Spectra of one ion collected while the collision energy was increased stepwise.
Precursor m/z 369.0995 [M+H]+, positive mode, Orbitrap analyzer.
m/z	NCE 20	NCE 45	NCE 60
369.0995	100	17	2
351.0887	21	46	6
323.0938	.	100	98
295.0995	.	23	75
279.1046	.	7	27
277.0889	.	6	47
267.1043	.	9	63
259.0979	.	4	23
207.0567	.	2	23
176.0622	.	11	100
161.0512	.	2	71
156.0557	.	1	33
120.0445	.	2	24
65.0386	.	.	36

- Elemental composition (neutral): C18H13FN4O4
- Molecular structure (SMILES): O=C(O)c1ccc(Nc2nc(Nc3cccc(C(=O)O)c3)ncc2F)cc1
